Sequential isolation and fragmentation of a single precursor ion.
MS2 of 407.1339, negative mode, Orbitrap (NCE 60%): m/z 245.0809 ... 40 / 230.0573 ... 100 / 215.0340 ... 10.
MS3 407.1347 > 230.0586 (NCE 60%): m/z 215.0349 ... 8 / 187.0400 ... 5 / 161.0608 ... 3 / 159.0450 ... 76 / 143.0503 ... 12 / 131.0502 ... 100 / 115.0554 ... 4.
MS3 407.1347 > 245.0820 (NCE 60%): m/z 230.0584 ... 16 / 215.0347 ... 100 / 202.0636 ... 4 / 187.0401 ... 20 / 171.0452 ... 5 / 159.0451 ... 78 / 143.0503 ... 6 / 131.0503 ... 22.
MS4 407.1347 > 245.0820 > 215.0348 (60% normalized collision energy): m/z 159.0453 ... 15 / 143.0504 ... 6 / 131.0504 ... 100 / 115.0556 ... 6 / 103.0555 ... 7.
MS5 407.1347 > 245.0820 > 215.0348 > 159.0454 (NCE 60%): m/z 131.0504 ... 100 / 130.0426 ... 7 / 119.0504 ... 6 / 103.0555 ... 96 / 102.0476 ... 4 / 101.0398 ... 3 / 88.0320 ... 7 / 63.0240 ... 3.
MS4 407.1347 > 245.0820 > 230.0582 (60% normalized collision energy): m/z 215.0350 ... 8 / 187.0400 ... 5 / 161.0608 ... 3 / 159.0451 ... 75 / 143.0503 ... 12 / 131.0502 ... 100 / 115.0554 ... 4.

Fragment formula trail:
C20H23O9- -(C7H13O5)-> C13H10O4-
C20H23O9- -(C6H10O5)-> C14H13O4- -(C2H6)-> C12H7O4- -(C2O2)-> C10H7O2-
C20H23O9- -(C6H10O5)-> C14H13O4- -(CH3)-> C13H10O4-
Which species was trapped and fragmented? [M-H]-
Deduce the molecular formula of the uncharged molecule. C20H24O9
Is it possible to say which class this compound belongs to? Organic oxygen compounds / Organooxygen compounds
Biosynthetic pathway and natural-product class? Polyketides; Naphthalenes
Assigned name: Torachrysone 8-O-Glucoside
Can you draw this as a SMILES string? COc1cc(OC2OC(CO)C(O)C(O)C2O)c2c(O)c(C(C)=O)c(C)cc2c1
Documented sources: Rheum webbianum, Rheum australe, Rumex patientia, Rumex nepalensis and others
